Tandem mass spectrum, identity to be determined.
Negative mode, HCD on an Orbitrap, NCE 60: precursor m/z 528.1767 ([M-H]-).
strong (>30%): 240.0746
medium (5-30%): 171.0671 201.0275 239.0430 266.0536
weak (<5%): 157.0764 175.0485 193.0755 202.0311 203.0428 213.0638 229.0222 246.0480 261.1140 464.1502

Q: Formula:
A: C28H22F3N7O
Q: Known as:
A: Nilotinib
Q: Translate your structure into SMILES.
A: Cc1cn(-c2cc(NC(=O)c3ccc(C)c(Nc4nccc(-c5cccnc5)n4)c3)cc(C(F)(F)F)c2)cn1
